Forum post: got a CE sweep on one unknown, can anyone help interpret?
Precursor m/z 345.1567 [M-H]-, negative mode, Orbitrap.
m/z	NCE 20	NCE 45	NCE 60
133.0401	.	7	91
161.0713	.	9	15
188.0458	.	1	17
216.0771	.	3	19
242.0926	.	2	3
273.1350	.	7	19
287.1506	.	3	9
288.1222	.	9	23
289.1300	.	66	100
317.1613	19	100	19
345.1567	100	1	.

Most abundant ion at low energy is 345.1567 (C17H21N4O4-); at high energy it is 289.1300 (C14H17N4O3-).
formula: C17H22N4O4
smiles: N1(C)CCOC(CNC(=O)c2ccc3c(c2)[nH]c(=O)c(=O)n3CC)C1
